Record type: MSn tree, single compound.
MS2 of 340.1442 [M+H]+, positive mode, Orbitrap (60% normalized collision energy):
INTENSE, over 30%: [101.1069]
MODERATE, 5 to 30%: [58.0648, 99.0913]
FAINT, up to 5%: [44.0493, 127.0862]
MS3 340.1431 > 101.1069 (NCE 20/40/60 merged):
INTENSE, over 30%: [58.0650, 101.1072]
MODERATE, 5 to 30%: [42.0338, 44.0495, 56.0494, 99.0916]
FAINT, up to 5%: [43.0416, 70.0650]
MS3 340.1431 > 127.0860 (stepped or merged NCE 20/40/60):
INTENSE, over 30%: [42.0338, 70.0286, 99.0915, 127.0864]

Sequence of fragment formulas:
C14H22N5O3S+ -(C9H9N3O3S)-> C5H13N2+
C14H22N5O3S+ -(C8H11N3O2S)-> C6H11N2O+
1. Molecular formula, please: C14H21N5O3S
2. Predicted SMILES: CN1CCN(C(=O)Nc2ccc3c(c2)N(C)S(=O)(=O)N3C)CC1
